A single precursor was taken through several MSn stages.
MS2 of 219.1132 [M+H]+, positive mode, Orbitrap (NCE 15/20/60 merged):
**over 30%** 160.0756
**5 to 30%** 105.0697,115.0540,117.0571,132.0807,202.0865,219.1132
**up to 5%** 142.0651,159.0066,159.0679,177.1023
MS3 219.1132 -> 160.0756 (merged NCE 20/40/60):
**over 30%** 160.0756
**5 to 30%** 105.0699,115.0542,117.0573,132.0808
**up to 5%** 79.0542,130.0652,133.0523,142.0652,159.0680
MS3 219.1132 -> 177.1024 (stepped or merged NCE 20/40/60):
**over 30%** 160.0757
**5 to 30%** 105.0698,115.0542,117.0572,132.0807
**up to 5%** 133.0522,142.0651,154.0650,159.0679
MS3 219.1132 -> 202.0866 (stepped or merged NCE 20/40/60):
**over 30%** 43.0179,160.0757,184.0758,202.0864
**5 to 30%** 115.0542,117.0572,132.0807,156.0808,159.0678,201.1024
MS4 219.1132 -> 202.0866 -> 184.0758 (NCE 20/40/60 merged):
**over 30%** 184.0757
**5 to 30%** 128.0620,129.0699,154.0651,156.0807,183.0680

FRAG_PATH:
C12H15N2O2+ -(C2H5NO)-> C10H10NO+
C12H15N2O2+ -(C2H2O)-> C10H13N2O+
C12H15N2O2+ -(H3N)-> C12H12NO2+ -(H2O)-> C12H10NO+
Q: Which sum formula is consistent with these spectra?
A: C12H14N2O2
Q: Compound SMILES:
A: CC(=O)NCCc1c[nH]c2ccc(O)cc12
Q: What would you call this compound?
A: N-Acetyl-5-hydroxytryptamine
Q: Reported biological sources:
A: Homo sapiens
